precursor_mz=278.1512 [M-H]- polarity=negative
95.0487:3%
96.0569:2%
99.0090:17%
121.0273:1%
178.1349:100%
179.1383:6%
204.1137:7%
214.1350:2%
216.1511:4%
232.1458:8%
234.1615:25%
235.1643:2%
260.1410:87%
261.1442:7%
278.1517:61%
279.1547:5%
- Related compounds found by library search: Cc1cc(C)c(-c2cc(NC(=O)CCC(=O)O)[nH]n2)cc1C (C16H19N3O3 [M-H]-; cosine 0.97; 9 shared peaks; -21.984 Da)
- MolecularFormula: C14H21N3O3
- Major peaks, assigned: 260.1410 C14H18N3O2-, 234.1615 C13H20N3O-, 232.1458 C13H18N3O-, 178.1349 C10H16N3-, 99.0090 C4H3O3-
- Give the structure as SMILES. O=C(O)CCC(=O)Nc1cc(CC2CCCCC2)n[nH]1
- Instrument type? Bruker timsTOF Pro 2
- Collision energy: 20/40/60 eV combined
- CCS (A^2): 175.8
